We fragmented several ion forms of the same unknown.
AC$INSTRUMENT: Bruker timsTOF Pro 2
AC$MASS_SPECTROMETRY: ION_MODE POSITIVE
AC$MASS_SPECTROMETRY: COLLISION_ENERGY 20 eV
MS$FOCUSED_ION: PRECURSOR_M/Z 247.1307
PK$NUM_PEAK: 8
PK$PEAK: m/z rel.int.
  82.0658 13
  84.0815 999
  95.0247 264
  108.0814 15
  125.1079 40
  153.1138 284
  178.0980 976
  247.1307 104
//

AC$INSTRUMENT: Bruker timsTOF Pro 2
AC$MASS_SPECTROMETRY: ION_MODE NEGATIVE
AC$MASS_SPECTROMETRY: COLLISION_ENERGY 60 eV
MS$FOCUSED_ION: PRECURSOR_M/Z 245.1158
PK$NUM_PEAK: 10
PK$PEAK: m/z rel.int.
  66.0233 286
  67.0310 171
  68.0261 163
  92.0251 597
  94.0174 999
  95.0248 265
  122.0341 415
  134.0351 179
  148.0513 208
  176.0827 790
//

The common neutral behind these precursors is 246.1234 from 247.1307 as [M+H]+, 246.1231 from 245.1158 as [M-H]-.
Formula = C11H14N6O
Fragments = from the [M+H]+ precursor, 178.0980 C9H12N3O+, 153.1138 C7H13N4+, 95.0247 C4H3N2O+, 84.0815 C5H10N+
Smiles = O=C(c1cn[nH]c1)N1CCCC(n2ccnn2)C1
